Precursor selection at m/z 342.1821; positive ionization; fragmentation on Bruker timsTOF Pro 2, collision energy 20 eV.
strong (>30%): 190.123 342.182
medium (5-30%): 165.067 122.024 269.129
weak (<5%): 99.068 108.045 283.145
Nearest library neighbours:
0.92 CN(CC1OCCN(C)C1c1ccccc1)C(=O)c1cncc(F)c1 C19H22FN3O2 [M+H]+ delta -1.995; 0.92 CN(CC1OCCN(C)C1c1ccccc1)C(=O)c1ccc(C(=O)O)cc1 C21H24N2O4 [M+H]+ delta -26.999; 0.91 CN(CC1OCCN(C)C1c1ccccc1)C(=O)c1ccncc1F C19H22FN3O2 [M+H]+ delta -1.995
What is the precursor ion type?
[M+H]+
Best-fit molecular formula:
C19H23N3O3
Formula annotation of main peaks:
190.123 C12H16NO+; 165.067 C8H9N2O2+; 122.024 C6H4NO2+
rdbe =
10
Canonical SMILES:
CN(CC1OCCN(C)C1c1ccccc1)C(=O)c1cc[nH]c(=O)c1
